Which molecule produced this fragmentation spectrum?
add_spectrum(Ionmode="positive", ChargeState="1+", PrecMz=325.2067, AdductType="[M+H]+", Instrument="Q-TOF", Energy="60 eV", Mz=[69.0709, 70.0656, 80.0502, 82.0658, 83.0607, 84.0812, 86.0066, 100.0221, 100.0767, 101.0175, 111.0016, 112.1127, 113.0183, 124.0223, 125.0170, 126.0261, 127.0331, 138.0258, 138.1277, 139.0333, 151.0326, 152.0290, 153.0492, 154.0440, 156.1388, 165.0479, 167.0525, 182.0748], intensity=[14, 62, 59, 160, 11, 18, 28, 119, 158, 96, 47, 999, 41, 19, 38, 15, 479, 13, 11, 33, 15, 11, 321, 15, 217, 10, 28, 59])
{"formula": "C16H28N4OS", "name": "1-(4-methylpiperidin-1-yl)-3-[4-(1,3-thiazol-2-yl)piperazin-1-yl]propan-2-ol", "smiles": "CC1CCN(CC(O)CN2CCN(c3nccs3)CC2)CC1"}
